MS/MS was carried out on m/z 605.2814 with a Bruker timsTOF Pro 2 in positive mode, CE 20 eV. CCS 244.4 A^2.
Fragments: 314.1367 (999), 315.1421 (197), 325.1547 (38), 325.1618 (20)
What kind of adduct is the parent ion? [2M+Na]+. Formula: C16H21NO4. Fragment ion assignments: 314.1367 C16H21NNaO4+.
